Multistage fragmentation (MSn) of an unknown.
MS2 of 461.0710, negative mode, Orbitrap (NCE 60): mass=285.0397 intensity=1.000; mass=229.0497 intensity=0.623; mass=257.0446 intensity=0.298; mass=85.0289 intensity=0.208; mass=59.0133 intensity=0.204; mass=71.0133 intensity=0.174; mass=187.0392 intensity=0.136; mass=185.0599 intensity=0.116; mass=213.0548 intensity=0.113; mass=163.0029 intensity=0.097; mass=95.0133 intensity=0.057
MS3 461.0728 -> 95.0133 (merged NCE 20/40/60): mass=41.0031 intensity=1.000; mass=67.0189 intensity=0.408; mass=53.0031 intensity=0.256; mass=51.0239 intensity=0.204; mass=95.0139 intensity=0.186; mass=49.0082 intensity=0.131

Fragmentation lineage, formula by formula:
C21H17O12- -(C16H14O10)-> C5H3O2-
ADDUCT: [M-H]-
FORMULA: C21H18O12
SMILES: c1(-c2ccc(O)cc2)oc2cc(O)cc(O)c2c(=O)c1OC1OC(C(=O)O)C(O)C(O)C1O
NAME: Kaempferol 3-O-glucuronide
REPORTED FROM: Centella asiatica, Phaseolus vulgaris and others
